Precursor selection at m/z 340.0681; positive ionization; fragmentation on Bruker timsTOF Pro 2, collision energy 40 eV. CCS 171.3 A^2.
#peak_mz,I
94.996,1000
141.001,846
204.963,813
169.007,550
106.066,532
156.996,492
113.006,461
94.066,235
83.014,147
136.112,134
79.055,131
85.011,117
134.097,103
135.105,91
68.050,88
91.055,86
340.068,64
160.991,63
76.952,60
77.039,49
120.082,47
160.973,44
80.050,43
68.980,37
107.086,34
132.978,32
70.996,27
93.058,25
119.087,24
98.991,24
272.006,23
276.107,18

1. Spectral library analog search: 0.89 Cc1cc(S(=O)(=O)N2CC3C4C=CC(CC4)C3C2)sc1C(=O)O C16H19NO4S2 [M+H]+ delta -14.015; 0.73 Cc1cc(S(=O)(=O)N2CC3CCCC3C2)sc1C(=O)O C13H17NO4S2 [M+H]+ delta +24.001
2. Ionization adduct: [M+H]+
3. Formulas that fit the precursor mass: C16H13N5S2 (-1.2 ppm), C15H17NO4S2 (+2.7 ppm), C10H15F2N5O2S2 (-8.0 ppm), C12H19Cl2N3O2S (+9.8 ppm); 99 CHNOPSFCl formulas within 10 ppm
4. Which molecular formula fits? C15H17NO4S2
5. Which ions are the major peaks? 204.963 C6H5O4S2+; 141.001 C6H5O2S+; 94.996 C5H3S+
6. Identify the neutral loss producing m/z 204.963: C9H13N
7. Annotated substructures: carboxylic acid, sulfonamide, pyrrolidine, thiophene
8. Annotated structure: C1C2C3C=CC(C3)C2CN1S(=O)(=O)c1cc(C)c(C(=O)O)s1
